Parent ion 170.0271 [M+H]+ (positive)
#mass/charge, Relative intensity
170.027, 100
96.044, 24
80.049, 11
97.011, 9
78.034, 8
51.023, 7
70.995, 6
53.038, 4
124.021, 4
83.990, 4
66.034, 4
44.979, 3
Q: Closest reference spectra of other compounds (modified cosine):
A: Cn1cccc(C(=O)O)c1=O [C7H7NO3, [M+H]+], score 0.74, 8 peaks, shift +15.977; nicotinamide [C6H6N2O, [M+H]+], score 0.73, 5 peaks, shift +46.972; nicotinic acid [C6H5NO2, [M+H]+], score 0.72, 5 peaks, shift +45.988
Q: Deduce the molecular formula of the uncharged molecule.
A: C7H7NO2S
Q: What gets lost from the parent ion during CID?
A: CH2O2 (formic acid (or H2O + CO)) to 124.021
Q: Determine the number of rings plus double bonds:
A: 5
Q: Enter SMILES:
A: O=C(O)c1nc2c(s1)CCC2
Q: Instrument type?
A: Orbitrap ID-X, MSn scans merged into one pseudo-MS2
Q: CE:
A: NCE 20/40/60 merged
